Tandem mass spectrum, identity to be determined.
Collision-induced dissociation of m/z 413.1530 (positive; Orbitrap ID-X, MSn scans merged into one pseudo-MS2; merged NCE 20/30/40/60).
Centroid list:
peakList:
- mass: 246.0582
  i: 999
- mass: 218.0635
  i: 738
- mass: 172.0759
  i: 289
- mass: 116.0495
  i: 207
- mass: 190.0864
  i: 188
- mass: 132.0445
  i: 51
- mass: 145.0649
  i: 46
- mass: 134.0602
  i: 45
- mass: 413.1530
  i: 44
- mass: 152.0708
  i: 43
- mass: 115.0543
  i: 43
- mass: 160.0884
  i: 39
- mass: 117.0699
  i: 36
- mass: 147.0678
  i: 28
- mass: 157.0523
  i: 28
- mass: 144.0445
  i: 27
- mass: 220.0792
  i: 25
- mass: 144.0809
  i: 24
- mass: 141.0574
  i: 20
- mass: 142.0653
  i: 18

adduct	[M+H]+
neutral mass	412.1457
fragments	246.0582 C13H12NO2S+, 218.0635 C12H12NOS+, 172.0759 C11H10NO+
formula	C22H24N2O4S
smiles	CCOC(=O)c1c(C)[nH]c(C(=O)CSc2cc(C)c3ccc(OC)cc3n2)c1C
name	ethyl 5-{[(7-methoxy-4-methyl-2-quinolinyl)sulfanyl]acetyl}-2,4-dimethyl-1H-pyrrole-3-carboxylate
